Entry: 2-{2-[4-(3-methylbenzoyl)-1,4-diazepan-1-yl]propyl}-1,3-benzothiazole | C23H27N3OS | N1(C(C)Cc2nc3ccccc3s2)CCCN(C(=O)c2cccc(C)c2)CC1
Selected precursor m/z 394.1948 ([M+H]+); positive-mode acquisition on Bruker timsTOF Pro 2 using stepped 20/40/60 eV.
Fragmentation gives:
<peaks>
245.1656: 999
119.0496: 558
188.1078: 316
91.0547: 161
176.1079: 52
190.1235: 24
</peaks>
CCS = 192.4
